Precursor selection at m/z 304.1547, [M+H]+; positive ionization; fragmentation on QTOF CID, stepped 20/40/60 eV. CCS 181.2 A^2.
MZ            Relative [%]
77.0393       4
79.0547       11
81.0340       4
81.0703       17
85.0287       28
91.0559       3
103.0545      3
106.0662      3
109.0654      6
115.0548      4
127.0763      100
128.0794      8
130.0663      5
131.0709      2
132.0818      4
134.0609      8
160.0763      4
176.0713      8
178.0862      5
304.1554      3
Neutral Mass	303.1471
Formula	C17H21NO4
Smiles	O=C(CCC1CCCO1)Nc1ccc(C2CC2C(=O)O)cc1
